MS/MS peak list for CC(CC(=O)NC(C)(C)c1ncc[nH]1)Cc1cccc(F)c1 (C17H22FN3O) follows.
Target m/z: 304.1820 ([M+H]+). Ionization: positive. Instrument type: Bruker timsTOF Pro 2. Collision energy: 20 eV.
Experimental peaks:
# dominant (above 30% of base peak)
109.0766
# intermediate (5-30%)
126.1027 [C6H12N3+] 196.1136 [C11H15FNO+] 304.1823 [C17H23FN3O+]
# minor (below 5%)
179.0870 [C11H12FO+]
